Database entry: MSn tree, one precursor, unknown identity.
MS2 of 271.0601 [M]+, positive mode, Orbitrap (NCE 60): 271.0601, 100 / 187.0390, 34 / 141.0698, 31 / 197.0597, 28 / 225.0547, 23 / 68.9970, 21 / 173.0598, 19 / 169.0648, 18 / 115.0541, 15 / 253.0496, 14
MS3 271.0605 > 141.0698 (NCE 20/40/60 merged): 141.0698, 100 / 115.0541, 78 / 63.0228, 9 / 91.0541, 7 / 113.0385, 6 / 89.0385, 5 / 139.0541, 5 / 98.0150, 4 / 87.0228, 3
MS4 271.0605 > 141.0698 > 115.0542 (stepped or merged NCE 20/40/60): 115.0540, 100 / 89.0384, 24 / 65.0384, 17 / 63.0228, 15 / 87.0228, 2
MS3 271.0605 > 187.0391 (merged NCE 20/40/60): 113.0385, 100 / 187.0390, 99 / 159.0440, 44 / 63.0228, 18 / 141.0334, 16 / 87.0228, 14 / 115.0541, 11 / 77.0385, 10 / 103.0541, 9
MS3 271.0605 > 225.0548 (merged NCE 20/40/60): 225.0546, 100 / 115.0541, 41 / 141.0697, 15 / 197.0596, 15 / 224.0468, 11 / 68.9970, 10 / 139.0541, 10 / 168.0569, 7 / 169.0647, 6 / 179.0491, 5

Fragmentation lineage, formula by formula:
C15H11O5+ -(CH2O2)-> C14H9O3+
Q: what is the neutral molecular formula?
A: C15H11O5+
Q: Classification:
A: Phenylpropanoids and polyketides / Flavonoids
Q: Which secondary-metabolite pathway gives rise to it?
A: Shikimates and Phenylpropanoids > Flavonoids
Q: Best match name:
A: Luteolinidin
Q: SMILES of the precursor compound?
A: Oc1cc(O)c2ccc(-c3ccc(O)c(O)c3)[o+]c2c1
